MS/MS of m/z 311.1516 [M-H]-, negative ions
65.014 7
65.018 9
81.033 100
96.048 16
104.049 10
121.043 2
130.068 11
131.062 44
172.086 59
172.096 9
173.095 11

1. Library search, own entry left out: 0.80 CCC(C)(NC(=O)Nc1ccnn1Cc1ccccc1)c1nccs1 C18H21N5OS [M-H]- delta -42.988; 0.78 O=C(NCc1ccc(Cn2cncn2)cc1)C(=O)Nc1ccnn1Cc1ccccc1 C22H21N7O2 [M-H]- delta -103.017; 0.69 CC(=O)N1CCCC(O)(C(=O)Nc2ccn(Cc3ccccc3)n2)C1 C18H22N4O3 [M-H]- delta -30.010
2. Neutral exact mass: 312.1586
3. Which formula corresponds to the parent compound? C17H20N4O2
4. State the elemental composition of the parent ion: C17H19N4O2-
5. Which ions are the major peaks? 81.033 C5H5O-, 65.014 C3HN2-
6. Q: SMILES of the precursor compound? c1(NC(=O)CC2CCCC(=O)N2)ccn(-c2ccc(C)cc2)n1
7. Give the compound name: N-[1-(4-methylphenyl)-1H-pyrazol-3-yl]-2-(6-oxopiperidin-2-yl)acetamide
8. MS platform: Bruker timsTOF Pro 2
9. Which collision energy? 60 eV
10. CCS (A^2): 187.3
